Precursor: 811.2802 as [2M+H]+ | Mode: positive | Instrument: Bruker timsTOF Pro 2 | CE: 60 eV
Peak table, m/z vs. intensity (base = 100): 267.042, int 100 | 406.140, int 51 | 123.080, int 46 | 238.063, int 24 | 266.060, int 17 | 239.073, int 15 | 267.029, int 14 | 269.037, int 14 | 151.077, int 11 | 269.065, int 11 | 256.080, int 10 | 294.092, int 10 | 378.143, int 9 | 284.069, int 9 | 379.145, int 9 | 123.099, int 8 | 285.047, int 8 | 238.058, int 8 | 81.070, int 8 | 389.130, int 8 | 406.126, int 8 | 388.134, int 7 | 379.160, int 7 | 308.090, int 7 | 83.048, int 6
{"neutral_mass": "405.1358", "fragments": "284.069 C11H14N3O4S+; 238.063 C10H12N3O2S+; 123.080 C8H11O+; 83.048 C5H7O+; 81.070 C6H9+", "formula": "C19H23N3O5S", "rdbe": "10", "smiles": "c1c(C(=O)NC(C#C)C2CCOCC2)cccc1S(=O)(=O)N1CCNC(=O)C1"}
